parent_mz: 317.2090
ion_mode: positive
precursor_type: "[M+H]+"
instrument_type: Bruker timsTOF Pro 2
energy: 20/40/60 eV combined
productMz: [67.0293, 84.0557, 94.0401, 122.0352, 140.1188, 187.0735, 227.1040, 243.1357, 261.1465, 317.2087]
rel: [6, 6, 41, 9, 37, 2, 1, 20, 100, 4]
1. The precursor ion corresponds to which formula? C16H25N6O+
2. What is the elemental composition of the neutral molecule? C16H24N6O
3. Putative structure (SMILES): CC(C)(C)c1cc(NC(=O)c2nccnc2N)n(C(C)(C)C)n1
4. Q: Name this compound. 3-amino-N-(1,3-di-tert-butyl-1H-pyrazol-5-yl)pyrazine-2-carboxamide
